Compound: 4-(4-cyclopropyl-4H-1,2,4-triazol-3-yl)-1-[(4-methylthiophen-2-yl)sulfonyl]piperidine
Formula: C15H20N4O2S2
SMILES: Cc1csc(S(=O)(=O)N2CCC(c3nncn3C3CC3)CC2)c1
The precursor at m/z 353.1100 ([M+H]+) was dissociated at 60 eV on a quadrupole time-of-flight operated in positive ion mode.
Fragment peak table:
**dominant (> 30 %)** 82.066 [C5H8N+], 136.087 [C7H10N3+]
**intermediate (5–30 %)** 80.050 [C5H6N+], 96.056 [C4H6N3+], 108.056 [C5H6N3+], 110.072 [C5H8N3+], 113.006, 122.072 [C6H8N3+]
Collision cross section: 179.6
